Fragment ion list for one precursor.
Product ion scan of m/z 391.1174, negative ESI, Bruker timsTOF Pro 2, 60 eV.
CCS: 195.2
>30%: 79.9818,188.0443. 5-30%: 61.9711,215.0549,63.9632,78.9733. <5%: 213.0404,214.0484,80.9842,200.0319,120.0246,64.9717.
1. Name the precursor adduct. [M-H]-
2. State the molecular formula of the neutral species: C14H19F3N6O2S
3. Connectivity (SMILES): Cc1c(N2CCC(CS(N)(=O)=O)CC2)nn2c(C(F)(F)F)nnc2c1C
